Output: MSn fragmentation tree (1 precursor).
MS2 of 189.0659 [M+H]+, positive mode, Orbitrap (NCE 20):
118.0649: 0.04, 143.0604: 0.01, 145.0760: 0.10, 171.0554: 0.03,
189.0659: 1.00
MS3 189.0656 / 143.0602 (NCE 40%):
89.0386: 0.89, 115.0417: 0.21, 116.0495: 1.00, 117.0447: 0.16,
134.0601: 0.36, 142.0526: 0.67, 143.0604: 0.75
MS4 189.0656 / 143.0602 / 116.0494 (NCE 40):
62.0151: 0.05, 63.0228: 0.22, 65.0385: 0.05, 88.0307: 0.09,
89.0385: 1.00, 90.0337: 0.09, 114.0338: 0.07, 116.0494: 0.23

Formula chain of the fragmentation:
C10H9N2O2+, minus CH2O2 gives C9H7N2+, minus CHN gives C8H6N+
{"formula": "C10H8N2O2", "smiles": "O=C(O)c1cccc(-n2cccn2)c1", "name": "3-(1H-pyrazol-1-yl)benzoic acid"}
